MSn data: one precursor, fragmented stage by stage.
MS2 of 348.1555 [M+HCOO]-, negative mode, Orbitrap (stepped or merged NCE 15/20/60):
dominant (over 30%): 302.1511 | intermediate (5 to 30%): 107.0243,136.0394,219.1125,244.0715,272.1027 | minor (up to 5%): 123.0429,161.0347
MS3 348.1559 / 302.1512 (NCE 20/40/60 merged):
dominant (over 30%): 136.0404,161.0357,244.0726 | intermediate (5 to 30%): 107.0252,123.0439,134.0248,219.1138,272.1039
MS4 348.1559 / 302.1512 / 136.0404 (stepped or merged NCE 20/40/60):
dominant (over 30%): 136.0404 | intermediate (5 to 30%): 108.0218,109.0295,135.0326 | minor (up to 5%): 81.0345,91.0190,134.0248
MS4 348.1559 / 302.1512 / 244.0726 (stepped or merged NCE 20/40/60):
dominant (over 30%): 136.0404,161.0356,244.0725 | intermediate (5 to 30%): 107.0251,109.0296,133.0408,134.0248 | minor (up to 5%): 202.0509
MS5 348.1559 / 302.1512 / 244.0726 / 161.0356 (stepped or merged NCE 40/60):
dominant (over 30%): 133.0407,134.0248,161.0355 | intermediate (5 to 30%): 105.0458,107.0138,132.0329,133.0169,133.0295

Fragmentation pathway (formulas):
C17H22N3O5-, minus CH2O2 gives C16H20N3O3-, minus C4H10 gives C12H10N3O3-
{"formula": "C16H21N3O3", "smiles": "CCOc1ccc(CNc2nc(=O)cc(C)[nH]2)cc1OCC"}
